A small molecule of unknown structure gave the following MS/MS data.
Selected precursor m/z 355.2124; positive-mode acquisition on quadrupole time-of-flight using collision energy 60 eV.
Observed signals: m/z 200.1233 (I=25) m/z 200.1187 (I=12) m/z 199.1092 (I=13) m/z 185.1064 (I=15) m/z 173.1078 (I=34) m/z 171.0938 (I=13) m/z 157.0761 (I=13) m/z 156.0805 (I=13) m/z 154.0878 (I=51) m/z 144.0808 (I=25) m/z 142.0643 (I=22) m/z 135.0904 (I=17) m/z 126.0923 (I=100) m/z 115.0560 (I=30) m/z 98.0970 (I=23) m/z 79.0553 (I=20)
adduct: [M+H]+
formula: C20H26N4O2
rdbe: 10
smiles: N(Cc1cc(N(C)C)nc2ccccc12)C(=O)CC1CCCCNC1=O
